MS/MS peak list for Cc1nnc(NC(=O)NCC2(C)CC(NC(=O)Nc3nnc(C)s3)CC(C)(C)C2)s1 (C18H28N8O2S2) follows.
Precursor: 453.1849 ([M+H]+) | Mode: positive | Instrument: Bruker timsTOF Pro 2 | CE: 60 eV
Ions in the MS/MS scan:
> 30 %:
116.0282 [C3H6N3S+], 142.0075 [C4H4N3OS+]
5–30 %:
75.0015, 81.0697 [C6H9+], 95.0858 [C7H11+], 99.0014 [C3H3N2S+], 118.0233, 123.1170 [C9H15+], 135.1183 [C10H15+], 137.1331 [C10H17+], 154.1601 [C10H20N+], 180.1391 [C11H18NO+]
≤ 5 %:
69.0084 [C2HN2O+], 144.0048, 152.1444 [C10H18N+], 197.1658 [C11H21N2O+]
CCS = 206.8
